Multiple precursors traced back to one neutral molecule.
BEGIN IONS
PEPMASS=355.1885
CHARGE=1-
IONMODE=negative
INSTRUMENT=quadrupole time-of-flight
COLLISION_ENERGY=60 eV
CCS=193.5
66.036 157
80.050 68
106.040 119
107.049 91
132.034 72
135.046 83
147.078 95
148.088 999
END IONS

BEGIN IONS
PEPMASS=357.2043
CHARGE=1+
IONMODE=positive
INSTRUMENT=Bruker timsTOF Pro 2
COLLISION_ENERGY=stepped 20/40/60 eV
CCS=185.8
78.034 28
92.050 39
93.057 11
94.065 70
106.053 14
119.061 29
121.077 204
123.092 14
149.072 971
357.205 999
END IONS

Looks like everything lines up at 356.1958 from 355.1885 as [M-H]-, 356.1970 from 357.2043 as [M+H]+ neutral.
Question: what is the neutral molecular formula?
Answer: C18H24N6O2
Question: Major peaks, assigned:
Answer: from the [M-H]- precursor, 148.088 C8H10N3-; 147.078 C8H9N3-; 106.040 C5H4N3-; 80.050 C5H6N-; 66.036 C4H4N-
Question: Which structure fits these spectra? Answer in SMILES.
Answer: CN(C)c1ccncc1C(=O)NCC1CCC(c2nc(C3CC3)n[nH]2)O1
Question: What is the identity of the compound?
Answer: N-{[(2R,5S)-5-(3-cyclopropyl-1H-1,2,4-triazol-5-yl)oxolan-2-yl]methyl}-4-(dimethylamino)pyridine-3-carboxamide
